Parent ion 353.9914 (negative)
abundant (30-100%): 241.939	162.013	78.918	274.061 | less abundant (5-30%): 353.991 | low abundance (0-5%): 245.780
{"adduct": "[M-H]-", "formula": "C13H14BrN3O2S", "diagnostic_ions": "78.918 = bromide", "smiles": "O=C(Nc1cc(-c2ccc(Br)s2)n[nH]1)C1CCOCC1", "instrument": "Bruker timsTOF Pro 2", "collision_energy": "40 eV", "ccs": "198.7"}
